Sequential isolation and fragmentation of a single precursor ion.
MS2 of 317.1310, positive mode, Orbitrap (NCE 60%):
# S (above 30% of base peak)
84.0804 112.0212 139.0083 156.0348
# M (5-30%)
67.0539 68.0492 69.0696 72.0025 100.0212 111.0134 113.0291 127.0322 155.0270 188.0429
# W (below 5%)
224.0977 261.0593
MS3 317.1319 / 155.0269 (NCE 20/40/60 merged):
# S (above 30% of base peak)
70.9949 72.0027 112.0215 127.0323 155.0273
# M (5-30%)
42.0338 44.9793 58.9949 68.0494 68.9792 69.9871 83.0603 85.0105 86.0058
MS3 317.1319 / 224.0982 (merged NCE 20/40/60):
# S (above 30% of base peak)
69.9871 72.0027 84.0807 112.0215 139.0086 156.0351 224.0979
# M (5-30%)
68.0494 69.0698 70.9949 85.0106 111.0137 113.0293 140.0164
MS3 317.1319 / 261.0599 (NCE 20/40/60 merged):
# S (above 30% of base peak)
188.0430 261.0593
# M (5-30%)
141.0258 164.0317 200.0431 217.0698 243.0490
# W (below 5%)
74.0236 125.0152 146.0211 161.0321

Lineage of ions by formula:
C17H21N2O2S+, minus C11H14O gives C6H7N2OS+
C17H21N2O2S+, minus C6H5O gives C11H16N2OS+
Which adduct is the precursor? [M+H]+
Best-fit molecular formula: C17H20N2O2S
Elucidated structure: Cc1nc(COc2ccccc2)sc1C(=O)NC1CCCC1
Compound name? N-cyclopentyl-4-methyl-2-(phenoxymethyl)-1,3-thiazole-5-carboxamide
